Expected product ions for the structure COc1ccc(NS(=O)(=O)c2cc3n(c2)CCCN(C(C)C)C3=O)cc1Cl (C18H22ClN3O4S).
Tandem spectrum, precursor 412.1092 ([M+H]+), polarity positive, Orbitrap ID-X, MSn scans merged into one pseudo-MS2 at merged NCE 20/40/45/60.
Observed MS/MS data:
strong (>30%): 52.018 [C3H2N+] 80.013 106.029 [C6H4NO+] 156.021 [C7H7ClNO+] 412.110 [C18H23ClN3O4S+]
medium (5-30%): 51.023 [C4H3+] 78.034 [C5H4N+] 79.018 [C5H3O+] 114.010 [C5H5ClN+] 142.005 [C6H5ClNO+] 150.078 157.029 192.126
weak (<5%): 56.049 [C3H6N+] 150.091 177.102 [C10H13N2O+] 193.134 [C11H17N2O+] 213.033 255.080 [C11H15N2O3S+] 370.063 [C15H17ClN3O4S+]
